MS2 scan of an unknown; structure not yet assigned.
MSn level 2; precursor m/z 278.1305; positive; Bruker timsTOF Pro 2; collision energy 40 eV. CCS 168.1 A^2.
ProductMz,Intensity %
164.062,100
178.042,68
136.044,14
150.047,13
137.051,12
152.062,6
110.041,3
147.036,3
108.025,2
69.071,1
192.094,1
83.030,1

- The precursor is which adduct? [M+H]+
- Molecule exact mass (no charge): 277.1227
- Which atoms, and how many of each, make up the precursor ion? C14H17FN3O2+
- Interpreted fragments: 178.042 C8H5FN3O+, 164.062 C8H7FN3+, 136.044 C7H5FN2+
- m/z 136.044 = C7H5FN2+
- Which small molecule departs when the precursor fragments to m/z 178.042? C6H12O
- From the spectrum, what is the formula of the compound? C14H16FN3O2
- Rings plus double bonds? 8
- Functional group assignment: amide, benzene ring, imidazole, aryl fluoride
- Write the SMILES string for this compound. CC(C)C1(C(=O)Nc2nc3ccc(F)cc3[nH]2)COC1
- Compound: N-(6-fluoro-1H-1,3-benzodiazol-2-yl)-3-(propan-2-yl)oxetane-3-carboxamide
